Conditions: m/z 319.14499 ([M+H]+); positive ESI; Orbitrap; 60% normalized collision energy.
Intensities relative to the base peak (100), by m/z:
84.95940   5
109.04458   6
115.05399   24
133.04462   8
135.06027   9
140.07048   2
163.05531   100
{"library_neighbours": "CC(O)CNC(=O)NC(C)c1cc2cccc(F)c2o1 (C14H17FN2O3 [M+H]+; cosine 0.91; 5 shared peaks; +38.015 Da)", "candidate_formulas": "C14H24Cl2N4 (-0.3 ppm), C17H19FN2O3 (-0.8 ppm), C10H16F2N8O2 (+4.0 ppm); 23 CHNOPSFCl formulas within 5 ppm", "formula": "C17H19FN2O3", "fragments": "163.05531 C10H8FO+, 135.06027 C9H8F+, 115.05399 C9H7+", "diagnostic_ions": "109.04458 = fluorobenzyl", "rdbe": "9", "smiles": "N1(C)CCC(C(=O)NCc2oc3ccc(F)cc3c2C)CC1=O"}
